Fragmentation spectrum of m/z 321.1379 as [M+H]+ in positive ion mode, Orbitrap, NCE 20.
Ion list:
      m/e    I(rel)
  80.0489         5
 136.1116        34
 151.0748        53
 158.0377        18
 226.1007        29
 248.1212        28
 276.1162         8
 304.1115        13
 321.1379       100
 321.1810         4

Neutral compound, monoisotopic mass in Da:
320.1307
Precursor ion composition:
C15H21N4O2S+
Which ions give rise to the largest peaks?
304.1115 C15H18N3O2S+, 248.1212 C13H18N3S+, 226.1007 C10H16N3OS+, 158.0377 C5H8N3OS+, 136.1116 C9H14N+
Which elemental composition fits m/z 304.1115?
C15H18N3O2S+
Parent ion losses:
H3N (ammonia) to 304.1115
Which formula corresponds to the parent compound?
C15H20N4O2S
What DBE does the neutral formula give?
8
Which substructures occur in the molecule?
amide, thiazole
Suggested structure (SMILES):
N(C(=O)C(CC(C)C)n1cccc1)c1nc(CC(N)=O)cs1
